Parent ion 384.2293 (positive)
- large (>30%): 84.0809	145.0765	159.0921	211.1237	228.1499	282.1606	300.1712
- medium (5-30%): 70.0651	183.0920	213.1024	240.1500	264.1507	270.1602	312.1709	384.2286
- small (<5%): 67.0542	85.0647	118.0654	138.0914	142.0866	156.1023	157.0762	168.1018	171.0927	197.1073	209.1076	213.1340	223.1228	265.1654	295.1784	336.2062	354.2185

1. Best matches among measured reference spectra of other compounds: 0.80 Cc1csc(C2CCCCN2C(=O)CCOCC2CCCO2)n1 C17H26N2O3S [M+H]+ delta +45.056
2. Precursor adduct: [M+H]+
3. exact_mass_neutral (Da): 383.2209
4. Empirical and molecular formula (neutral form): C22H29N3O3
5. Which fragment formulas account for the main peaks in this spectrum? 282.1606 C17H20N3O+, 211.1237 C14H15N2+, 145.0765 C9H9N2+
6. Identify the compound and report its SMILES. O=C(CCOC1CCOCC1)N1CCCCC1c1nc(-c2ccccc2)c[nH]1
7. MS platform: Bruker timsTOF Pro 2
8. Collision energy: 40 eV
9. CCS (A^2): 193.0
